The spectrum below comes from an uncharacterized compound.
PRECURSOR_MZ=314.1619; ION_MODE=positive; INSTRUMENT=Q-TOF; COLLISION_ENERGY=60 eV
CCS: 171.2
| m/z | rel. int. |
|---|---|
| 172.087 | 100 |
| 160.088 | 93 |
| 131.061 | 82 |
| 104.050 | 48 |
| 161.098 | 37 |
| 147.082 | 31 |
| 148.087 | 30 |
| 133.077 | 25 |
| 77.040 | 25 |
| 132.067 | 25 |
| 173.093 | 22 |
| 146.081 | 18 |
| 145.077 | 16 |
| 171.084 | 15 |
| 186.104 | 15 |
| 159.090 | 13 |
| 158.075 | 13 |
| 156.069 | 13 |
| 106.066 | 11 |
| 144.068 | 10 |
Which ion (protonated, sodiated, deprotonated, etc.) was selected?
[M+H]+
Which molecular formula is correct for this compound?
C16H19N5O2
Elucidated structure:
Cc1cc(C)c(C#N)c(N2CC(C)OC(c3nnc(C)o3)C2)n1
